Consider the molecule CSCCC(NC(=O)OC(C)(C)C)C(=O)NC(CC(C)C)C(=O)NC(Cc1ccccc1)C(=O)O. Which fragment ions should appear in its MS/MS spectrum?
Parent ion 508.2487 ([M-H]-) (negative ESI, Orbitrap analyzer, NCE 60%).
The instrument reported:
mz,intensity
173.0385,100
147.0446,88
164.0711,87
155.0821,32
125.0350,30
46.9957,18
41.9981,18
72.0087,15
169.0979,15
118.0660,15
99.0196,14
